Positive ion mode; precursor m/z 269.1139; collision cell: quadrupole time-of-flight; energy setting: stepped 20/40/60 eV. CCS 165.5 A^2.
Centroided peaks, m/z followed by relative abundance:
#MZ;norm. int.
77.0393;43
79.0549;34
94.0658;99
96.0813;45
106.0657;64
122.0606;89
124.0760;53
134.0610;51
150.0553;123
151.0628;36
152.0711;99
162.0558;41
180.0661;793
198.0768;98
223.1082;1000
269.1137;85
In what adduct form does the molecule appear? [M+H]+. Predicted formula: C12H16N2O5. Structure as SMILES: CC(NC(=O)c1coc(C2CCOCC2)n1)C(=O)O.
